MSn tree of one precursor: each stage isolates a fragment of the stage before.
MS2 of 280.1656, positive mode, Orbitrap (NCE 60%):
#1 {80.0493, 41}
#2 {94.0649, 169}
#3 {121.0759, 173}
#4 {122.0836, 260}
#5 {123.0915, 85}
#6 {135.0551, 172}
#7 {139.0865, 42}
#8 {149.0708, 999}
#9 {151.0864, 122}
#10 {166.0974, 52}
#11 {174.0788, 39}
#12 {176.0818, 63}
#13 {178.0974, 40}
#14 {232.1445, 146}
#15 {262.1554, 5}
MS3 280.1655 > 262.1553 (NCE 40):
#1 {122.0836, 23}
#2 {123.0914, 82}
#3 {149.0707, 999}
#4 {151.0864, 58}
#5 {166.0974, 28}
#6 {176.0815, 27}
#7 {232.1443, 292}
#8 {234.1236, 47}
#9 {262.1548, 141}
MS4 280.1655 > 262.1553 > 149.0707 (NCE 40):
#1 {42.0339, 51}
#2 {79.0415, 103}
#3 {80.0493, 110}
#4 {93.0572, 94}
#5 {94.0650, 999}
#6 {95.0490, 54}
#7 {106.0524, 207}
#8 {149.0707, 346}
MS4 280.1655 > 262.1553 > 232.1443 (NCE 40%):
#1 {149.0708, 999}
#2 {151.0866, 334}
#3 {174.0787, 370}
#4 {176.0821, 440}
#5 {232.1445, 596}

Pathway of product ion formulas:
C14H22N3O3+ -(H2O)-> C14H20N3O2+ -(C6H11NO)-> C8H9N2O+
C14H22N3O3+ -(H2O)-> C14H20N3O2+ -(CH2O)-> C13H18N3O+
{"adduct": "[M+H]+", "formula": "C14H21N3O3", "smiles": "CN(C)c1ccc(C(=O)NCC2(O)CCOCC2)cn1"}
